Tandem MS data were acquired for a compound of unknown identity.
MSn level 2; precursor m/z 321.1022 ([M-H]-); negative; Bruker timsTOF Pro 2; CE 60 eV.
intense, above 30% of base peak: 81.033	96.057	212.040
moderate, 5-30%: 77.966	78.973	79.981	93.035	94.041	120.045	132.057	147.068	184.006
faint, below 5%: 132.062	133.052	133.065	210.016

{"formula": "C14H18N4O3S", "groups": "sulfonamide; benzene ring", "smiles": "CC1Cc2cc(S(=O)(=O)NCCc3ncnn3C)ccc2O1"}
